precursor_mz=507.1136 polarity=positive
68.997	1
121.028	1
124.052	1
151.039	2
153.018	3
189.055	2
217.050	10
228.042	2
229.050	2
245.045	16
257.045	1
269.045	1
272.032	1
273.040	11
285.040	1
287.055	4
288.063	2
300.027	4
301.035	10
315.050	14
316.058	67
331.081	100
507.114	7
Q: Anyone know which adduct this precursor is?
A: [M+H]+
Q: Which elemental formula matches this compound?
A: C23H22O13
Q: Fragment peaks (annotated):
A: 331.081 C17H15O7+; 316.058 C16H12O7+; 315.050 C16H11O7+; 273.040 C14H9O6+; 245.045 C13H9O5+
Q: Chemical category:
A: Flavonoids / Flavonoid glycosides
Q: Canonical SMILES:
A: COc1cc(-c2oc3cc(OC4OC(C(=O)O)C(O)C(O)C4O)cc(O)c3c(=O)c2OC)ccc1O
Q: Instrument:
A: Orbitrap ID-X, MSn scans merged into one pseudo-MS2
Q: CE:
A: NCE 20/30/40/60 merged
